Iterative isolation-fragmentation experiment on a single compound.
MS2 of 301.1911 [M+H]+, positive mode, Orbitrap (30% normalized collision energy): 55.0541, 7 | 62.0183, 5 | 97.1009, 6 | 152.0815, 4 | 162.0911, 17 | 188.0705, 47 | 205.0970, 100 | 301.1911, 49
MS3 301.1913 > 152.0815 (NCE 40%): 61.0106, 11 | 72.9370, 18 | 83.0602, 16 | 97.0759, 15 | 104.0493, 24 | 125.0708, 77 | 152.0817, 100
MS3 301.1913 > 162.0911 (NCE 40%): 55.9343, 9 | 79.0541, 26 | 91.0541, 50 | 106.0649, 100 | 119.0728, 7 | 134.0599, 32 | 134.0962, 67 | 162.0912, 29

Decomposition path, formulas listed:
C18H25N2O2+ -(C8H13NO)-> C10H12NO+
FORMULA: C18H24N2O2
SMILES: c12cc(C(=O)NC3CCCCCC3)ccc1N(CC)C(=O)C2
NAME: N-CYCLOHEPTYL-1-ETHYL-2-OXO-2,3-DIHYDRO-1H-INDOLE-5-CARBOXAMIDE
